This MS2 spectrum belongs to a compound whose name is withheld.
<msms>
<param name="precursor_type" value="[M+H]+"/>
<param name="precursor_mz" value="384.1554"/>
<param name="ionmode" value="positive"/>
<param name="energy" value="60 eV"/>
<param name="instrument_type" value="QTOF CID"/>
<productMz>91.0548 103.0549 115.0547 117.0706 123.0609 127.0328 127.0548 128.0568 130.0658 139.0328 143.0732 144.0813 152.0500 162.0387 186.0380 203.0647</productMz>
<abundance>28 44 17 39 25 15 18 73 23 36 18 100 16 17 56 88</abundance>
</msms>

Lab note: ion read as [M+H]+, so M = 384.1554 - 1.0073 = 383.1481 Da.
Mass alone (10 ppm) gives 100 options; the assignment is C21H22FN3OS, error +3.6 ppm, RDBE 12.
How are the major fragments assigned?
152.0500 C11H6N+, loss of C10H17FN2OS
144.0813 C10H10N+, loss of C11H13FN2OS
143.0732 C10H9N+, loss of C11H14FN2OS
139.0328 C6H7N2S+, loss of C15H16FNO
123.0609 C8H8F+, loss of C13H15N3OS
Suggested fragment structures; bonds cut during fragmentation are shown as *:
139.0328 *CSc1nc(C*)c(C)[nH]1
123.0609 *CCc1ccccc1F
Conclusion: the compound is Cc1[nH]c(SCC(=O)NCCc2ccccc2F)nc1Cc1ccccc1, formula C21H22FN3OS.
